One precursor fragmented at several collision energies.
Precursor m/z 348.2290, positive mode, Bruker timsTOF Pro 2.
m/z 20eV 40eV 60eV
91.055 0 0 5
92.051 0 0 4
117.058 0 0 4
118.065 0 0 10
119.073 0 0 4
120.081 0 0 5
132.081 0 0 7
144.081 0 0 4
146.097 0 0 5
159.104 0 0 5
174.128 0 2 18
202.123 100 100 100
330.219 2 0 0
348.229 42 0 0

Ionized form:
[M+H]+
Q: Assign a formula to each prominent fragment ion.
202.123 C13H16NO+; 174.128 C12H16N+; 118.065 C8H8N+
Neutral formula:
C19H29N3O3
Inferred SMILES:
C(=O)(NCC1(CO)COCCN1)c1ccc(N2CCCCCC2)cc1
